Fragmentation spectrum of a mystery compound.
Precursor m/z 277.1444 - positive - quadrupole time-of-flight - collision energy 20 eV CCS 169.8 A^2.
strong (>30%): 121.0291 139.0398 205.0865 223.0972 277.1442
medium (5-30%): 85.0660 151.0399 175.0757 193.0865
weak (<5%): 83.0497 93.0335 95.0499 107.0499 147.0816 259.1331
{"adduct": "[M+H]+", "formula": "C16H20O4", "smiles": "O=C(OCC1CC1)c1ccc(OC2CCOCC2)cc1"}
